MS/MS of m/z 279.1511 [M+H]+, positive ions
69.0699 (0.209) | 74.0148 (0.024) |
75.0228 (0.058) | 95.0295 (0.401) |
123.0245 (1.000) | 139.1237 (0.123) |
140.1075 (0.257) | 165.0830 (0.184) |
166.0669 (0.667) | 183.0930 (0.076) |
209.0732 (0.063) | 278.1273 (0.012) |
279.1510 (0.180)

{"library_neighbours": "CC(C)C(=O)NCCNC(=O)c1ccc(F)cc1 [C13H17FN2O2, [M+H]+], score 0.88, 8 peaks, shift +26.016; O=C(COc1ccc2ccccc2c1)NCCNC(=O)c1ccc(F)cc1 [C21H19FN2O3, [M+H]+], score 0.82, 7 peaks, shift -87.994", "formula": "C15H19FN2O2", "fragments": "166.0669 C9H9FNO+; 123.0245 C7H4FO+; 95.0295 C6H4F+", "smiles": "C=CC(C)(C)C(=O)NCCNC(=O)c1ccc(F)cc1", "instrument": "Bruker timsTOF Pro 2", "collision_energy": "stepped 20/40/60 eV", "ccs": "167.9"}
